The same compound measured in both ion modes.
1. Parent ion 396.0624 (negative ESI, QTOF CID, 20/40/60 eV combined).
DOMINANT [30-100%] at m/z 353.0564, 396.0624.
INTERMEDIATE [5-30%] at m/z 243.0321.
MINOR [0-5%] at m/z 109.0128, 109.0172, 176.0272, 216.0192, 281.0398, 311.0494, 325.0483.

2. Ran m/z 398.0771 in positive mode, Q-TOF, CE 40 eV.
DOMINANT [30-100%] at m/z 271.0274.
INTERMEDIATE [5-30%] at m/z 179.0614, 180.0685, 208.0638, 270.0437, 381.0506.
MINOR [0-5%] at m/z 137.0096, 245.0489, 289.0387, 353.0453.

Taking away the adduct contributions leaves 397.0697 from 396.0624 as [M-H]-, 397.0698 from 398.0771 as [M+H]+.
Formula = C17H12ClN7O3
Fragments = from the [M-H]- precursor, 353.0564 C16H10ClN6O2-
Smiles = NC(=O)c1[nH]nnc1NC(=O)c1cc(-c2ccco2)n(-c2cccc(Cl)c2)n1
Name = 4-[1-(3-chlorophenyl)-5-(furan-2-yl)-1H-pyrazole-3-amido]-1H-1,2,3-triazole-5-carboxamide
